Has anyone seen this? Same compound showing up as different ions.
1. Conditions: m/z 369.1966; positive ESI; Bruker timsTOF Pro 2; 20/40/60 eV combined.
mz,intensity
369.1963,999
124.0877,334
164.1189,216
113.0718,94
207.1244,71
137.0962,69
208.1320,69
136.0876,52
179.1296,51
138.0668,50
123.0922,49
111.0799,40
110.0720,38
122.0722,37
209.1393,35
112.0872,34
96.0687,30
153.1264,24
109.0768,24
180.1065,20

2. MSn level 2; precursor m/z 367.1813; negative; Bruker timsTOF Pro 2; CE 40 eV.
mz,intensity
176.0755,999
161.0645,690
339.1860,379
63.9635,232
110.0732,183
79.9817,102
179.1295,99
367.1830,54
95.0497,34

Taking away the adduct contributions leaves 368.1893 from 369.1966 as [M+H]+, 368.1886 from 367.1813 as [M-H]-.
{"formula": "C17H28N4O3S", "fragments": "from the [M-H]- precursor, 339.1860 C16H27N4O2S-; 176.0755 C7H14NO2S-; 161.0645 C7H13O2S-; 110.0732 C5H8N3-; 63.9635 O2S-", "smiles": "Cc1cc(N2CCCC(NS(=O)(=O)CC3CCCCC3)C2=O)n(C)n1", "name": "1-cyclohexyl-N-[1-(1,3-dimethyl-1H-pyrazol-5-yl)-2-oxopiperidin-3-yl]methanesulfonamide"}
